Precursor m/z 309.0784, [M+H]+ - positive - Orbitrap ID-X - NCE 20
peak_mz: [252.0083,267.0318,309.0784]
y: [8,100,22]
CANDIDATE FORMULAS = C10H14ClF5N2O (-1.2 ppm), C10H16F4O4S (+1.9 ppm), C15H16O5S (-2.3 ppm), C11H12F4N4S (-2.5 ppm), C13H13ClF4N2 (+2.5 ppm); 33 CHNOPSFCl formulas within 5 ppm
FORMULA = C15H16O5S
FRAGMENTS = 267.0318 C12H11O5S+, 252.0083 C11H8O5S+
CLASS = Isothiochromenes
SMILES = COc1ccc2cc(C(=O)OC(C)C)sc(=O)c2c1OC
